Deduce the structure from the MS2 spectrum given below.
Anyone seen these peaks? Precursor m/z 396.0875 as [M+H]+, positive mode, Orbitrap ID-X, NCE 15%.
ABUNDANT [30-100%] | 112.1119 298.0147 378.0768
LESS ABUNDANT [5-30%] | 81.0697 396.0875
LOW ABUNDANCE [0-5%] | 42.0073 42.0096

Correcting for [M+H]+, the parent compound comes out at 396.0875 - 1.0073 = 395.0802 Da.
Taking C18H19Cl2N3O3 from the 84 candidates at 5 ppm (-0.3 ppm error, RDBE 10).
Fragment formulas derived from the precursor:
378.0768 C18H18Cl2N3O2+, loss of water (H2O)
298.0147 C12H10Cl2N3O2+, loss of C6H10O
112.1119 C7H14N+, loss of C11H6Cl2N2O3
81.0697 C6H9+, loss of C12H11Cl2N3O3
Cleaved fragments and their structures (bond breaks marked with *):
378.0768 *C1(CN(C)C(=O)c2ccc(Oc3cccc(Cl)c3Cl)nn2)CCCC1
298.0147 *N(C)C(=O)c1ccc(Oc2cccc(Cl)c2Cl)nn1
112.1119 *N(C)CC1(*)CCCC1
81.0697 *CC1(*)CCCC1
Verdict: c1cc(Cl)c(Cl)c(Oc2ccc(C(=O)N(C)CC3(O)CCCC3)nn2)c1 (formula C18H19Cl2N3O3).
